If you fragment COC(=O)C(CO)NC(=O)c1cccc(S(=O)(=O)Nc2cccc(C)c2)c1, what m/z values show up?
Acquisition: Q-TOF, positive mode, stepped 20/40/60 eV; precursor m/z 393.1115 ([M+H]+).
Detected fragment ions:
```text
MZ=102.0554|INT=10 [C4H8NO2+]
MZ=104.0260|INT=13 [C7H4O+]
MZ=107.0735|INT=17 [C7H9N+]
MZ=165.0703|INT=5
MZ=167.0740|INT=8
MZ=170.0603|INT=5
MZ=184.0765|INT=6
MZ=195.0687|INT=6
MZ=274.0544|INT=100 [C14H12NO3S+]
MZ=333.0912|INT=14 [C16H17N2O4S+]
MZ=375.1016|INT=17 [C18H19N2O5S+]
MZ=393.1120|INT=7 [C18H21N2O6S+]
```
Collision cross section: 191.3
